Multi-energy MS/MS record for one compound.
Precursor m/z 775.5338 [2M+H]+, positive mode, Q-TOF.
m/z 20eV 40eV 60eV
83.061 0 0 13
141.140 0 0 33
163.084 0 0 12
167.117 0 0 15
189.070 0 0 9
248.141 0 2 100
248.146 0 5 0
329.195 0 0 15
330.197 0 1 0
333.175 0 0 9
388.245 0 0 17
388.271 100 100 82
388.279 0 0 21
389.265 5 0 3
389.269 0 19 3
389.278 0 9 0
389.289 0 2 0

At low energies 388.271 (C21H34N5O2+) dominates the spectrum; 248.141 (C13H18N3O2+) does so at high energies.
Q: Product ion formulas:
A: 388.271 C21H34N5O2+; 248.141 C13H18N3O2+; 167.117 C9H15N2O+; 141.140 C8H17N2+; 83.061 C4H7N2+
Q: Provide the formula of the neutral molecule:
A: C21H33N5O2
Q: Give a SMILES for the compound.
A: O=C1CCC(C(=O)N2CC3CCN(C)CC3C2)C(c2cncn2C)N1CCC
